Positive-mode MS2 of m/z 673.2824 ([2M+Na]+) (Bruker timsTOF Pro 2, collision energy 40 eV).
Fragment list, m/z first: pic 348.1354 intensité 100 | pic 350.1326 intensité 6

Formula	C15H23N3O3S
Precursor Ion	C30H46N6NaO6S2+
Fragments	348.1354 C15H23N3NaO3S+
Smiles	Cc1ccc(C)c(S(=O)(=O)NCCNC(=O)NCC2CC2)c1
